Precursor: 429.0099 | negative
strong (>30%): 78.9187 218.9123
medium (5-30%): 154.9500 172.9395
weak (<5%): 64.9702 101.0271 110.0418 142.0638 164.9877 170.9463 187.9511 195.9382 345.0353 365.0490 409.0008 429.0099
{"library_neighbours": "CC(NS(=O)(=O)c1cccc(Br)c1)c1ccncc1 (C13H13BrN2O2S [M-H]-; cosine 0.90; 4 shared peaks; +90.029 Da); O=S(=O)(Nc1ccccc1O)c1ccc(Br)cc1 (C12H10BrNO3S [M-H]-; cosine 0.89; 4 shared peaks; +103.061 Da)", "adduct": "[M-H]-", "formula": "C17H17BrF2N2O2S", "diagnostic_ions": "78.9187 = bromide", "rdbe": "9", "groups": "aniline nitrogen; sulfonamide; benzene ring; pyrrolidine; aryl fluoride; aryl bromide", "smiles": "O=S(=O)(NCC1CCN(c2ccc(F)cc2)C1)c1cc(Br)ccc1F", "instrument": "Bruker timsTOF Pro 2", "collision_energy": "40 eV", "ccs": "190.4"}
